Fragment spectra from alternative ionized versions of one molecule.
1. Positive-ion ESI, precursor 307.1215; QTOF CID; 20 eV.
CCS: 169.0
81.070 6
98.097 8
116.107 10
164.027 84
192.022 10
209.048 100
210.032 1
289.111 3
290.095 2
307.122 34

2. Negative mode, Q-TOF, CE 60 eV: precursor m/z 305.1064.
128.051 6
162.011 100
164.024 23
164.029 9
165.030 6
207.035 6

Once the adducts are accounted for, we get 306.1142 from 307.1215 as [M+H]+; 306.1137 from 305.1064 as [M-H]-.
Q: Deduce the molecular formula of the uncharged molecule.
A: C16H19ClN2O2
Q: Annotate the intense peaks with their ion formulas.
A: from the [M-H]- precursor, 164.029 C9H7ClN-; 162.011 C9H5ClN-; 128.051 C9H6N-
Q: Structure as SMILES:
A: O=C(Cc1c[nH]c2ccc(Cl)cc12)NC1(CO)CCCC1
